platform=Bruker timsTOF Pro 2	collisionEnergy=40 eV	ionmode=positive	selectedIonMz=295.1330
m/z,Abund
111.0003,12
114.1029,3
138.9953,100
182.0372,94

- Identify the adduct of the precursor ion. [M+H]+
- Deduce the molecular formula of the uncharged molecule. C14H19ClN4O
- Structure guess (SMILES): NC(=NCCNC(=O)c1ccc(Cl)cc1)NCC1CC1
